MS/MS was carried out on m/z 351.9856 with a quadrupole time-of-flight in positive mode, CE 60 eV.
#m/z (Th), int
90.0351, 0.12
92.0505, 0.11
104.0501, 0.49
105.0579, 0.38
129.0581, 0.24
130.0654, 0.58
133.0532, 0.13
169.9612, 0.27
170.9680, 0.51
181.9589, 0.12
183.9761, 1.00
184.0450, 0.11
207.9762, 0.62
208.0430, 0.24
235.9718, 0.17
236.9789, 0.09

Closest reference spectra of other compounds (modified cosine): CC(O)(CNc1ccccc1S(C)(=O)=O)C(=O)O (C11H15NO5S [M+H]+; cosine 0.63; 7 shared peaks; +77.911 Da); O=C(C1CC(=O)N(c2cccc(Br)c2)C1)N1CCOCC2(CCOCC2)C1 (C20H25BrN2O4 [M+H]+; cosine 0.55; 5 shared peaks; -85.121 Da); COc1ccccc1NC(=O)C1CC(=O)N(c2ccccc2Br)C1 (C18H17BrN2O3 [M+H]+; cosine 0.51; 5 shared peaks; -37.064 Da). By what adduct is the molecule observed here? [M+H]+. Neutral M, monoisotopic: 350.9776. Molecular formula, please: C11H14BrNO5S. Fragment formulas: 235.9718 C10H7BrNO+; 184.0450 C8H10NO2S+; 169.9612 C6H5BrN+. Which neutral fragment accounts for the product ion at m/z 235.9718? CH8O4S. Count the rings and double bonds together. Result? 5. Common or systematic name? 3-[(2-bromo-6-methanesulfonylphenyl)amino]-2-hydroxy-2-methylpropanoic acid. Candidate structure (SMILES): CC(O)(CNc1c(Br)cccc1S(C)(=O)=O)C(=O)O.
